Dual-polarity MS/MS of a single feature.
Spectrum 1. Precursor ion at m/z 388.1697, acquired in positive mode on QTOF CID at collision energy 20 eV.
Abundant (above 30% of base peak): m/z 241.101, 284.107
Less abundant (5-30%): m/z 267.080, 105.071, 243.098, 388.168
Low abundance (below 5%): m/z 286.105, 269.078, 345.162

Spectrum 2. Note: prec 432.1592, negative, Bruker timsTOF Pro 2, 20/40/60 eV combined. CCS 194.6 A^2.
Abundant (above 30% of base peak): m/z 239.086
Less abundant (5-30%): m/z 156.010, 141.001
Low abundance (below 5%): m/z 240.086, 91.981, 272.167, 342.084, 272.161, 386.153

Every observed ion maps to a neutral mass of 387.1624 from 388.1697 as [M+H]+, 387.1610 from 432.1592 as [M+HCOO]-.
Formula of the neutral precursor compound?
C20H25N3O3S
What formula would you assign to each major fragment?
from the [M+HCOO]- precursor, 239.086 C11H15N2O2S-; 141.001 C6H5O2S-; 91.981 CH2NO2S-
Structure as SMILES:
CC(NC(=O)N1CCCN(S(=O)(=O)c2ccccc2)CC1)c1ccccc1
What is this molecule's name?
4-(benzenesulfonyl)-N-(1-phenylethyl)-1,4-diazepane-1-carboxamide
